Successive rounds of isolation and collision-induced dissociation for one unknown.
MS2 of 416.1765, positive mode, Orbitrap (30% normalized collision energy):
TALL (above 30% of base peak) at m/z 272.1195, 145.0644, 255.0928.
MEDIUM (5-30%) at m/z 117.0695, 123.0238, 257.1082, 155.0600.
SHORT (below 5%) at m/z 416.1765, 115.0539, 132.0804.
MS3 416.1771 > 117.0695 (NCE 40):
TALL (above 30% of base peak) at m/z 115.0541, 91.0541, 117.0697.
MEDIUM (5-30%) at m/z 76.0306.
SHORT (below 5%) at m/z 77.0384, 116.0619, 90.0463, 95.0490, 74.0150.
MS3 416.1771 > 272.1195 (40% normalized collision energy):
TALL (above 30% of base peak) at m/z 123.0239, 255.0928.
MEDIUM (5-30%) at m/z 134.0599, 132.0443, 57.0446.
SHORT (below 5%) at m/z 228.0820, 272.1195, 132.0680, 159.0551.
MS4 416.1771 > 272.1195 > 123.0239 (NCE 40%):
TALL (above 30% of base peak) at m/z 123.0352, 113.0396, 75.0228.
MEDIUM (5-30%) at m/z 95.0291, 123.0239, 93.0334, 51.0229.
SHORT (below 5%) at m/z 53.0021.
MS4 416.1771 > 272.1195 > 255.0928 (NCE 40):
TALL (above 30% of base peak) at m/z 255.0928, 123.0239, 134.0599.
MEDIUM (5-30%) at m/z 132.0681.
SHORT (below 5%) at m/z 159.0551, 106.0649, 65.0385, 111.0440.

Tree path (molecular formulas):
C25H23FN3O2+ -(C16H14FN3O2)-> C9H9+
C25H23FN3O2+ -(C10H8O)-> C15H15FN3O+ -(C8H11N3)-> C7H4FO+
C25H23FN3O2+ -(C10H8O)-> C15H15FN3O+ -(H3N)-> C15H12FN2O+
In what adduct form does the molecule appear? [M+H]+
What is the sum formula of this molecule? C25H22FN3O2
Structural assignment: CC(=NNC(=O)C1CC1c1ccccc1)c1cccc(NC(=O)c2ccccc2F)c1
